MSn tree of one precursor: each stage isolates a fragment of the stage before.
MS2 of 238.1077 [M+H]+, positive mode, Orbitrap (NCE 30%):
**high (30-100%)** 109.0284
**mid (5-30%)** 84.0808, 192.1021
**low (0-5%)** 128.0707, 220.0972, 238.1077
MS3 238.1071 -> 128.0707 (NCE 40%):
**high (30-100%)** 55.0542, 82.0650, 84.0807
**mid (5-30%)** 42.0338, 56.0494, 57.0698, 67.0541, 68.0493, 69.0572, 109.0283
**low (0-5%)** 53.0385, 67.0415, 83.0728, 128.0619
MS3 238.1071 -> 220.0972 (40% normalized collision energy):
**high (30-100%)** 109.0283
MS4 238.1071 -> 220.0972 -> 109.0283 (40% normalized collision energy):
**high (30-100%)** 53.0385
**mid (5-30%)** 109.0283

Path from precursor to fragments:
C12H16NO4+ -(C6H6O2)-> C6H10NO2+
C12H16NO4+ -(H2O)-> C12H14NO3+ -(C6H9NO)-> C6H5O2+
1. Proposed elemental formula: C12H15NO4
2. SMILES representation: Cc1ccc(C(=O)N2CCC(C)(C(=O)O)C2)o1
